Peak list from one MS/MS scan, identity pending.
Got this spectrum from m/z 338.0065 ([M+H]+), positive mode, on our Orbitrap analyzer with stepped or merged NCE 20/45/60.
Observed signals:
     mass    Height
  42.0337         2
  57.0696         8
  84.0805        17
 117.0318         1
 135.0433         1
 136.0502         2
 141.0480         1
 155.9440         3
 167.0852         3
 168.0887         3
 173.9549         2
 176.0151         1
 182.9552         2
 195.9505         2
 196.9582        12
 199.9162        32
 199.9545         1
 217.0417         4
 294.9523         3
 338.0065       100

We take [M+H]+, so the intact neutral weighs 338.0065 - 1.0073 = 336.9992 Da.
The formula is C12H12BrN5S (-1.4 ppm, RDBE 9).
The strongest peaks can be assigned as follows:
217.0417 C9H7N5S+, loss of C3H6Br
57.0696 C4H9+, loss of C8H4BrN5S; butyl cation
Fragmentation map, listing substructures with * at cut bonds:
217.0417 *Cc1nnc2sc(-c3cncc(*)c3)nn12
57.0696 *CC(C)C
Structure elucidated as CC(C)Cc1nnc2sc(-c3cncc(Br)c3)nn12; its formula is C12H12BrN5S.
